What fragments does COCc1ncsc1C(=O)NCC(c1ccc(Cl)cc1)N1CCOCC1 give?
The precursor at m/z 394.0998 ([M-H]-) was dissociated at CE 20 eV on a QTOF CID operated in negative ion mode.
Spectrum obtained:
INTENSE [>30%]: 128.0175 [C5H6NOS-] / 394.1004 [C18H21ClN3O3S-]. MODERATE [5-30%]: 101.0072. FAINT [<5%]: 101.0104.
